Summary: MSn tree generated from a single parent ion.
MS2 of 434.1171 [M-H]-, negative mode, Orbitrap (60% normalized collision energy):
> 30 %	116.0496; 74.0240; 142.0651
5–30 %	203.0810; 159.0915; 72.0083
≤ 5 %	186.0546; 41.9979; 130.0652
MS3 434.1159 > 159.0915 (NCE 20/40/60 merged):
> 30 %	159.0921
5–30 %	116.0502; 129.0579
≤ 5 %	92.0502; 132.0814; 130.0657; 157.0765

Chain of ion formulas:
C23H20N3O4S- -(C13H9NO4S)-> C10H11N2-
{"formula": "C23H21N3O4S", "smiles": "COc1cccc(-c2nc(CC(=O)NC(Cc3c[nH]c4ccccc34)C(=O)O)cs2)c1"}
